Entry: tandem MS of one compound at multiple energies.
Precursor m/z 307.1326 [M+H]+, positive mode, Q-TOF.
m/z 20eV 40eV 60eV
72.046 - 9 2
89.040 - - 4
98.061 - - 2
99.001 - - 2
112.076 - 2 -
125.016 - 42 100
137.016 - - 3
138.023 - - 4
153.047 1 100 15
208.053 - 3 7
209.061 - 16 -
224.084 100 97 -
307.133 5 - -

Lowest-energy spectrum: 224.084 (C12H15ClNO+) on top. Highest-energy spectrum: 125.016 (C7H6Cl+) on top.
formula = C15H19ClN4O
smiles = Cc1nncn1CCNC(=O)C(C)(C)c1cccc(Cl)c1
